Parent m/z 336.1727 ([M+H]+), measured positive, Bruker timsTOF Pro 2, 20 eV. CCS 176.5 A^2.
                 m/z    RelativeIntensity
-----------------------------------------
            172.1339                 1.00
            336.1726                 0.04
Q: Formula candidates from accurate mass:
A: C12H26ClN7S (-1.4 ppm), C17H22FN3O3 (+2.7 ppm), C15H24F3N3S (+3.3 ppm), C11H23FN7O2P (+5.8 ppm); 37 CHNOPSFCl formulas within 10 ppm
Q: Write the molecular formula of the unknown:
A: C17H22FN3O3
Q: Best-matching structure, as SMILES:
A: COCC1CN(Cc2nc(-c3ccccc3F)no2)CC(C)(C)O1
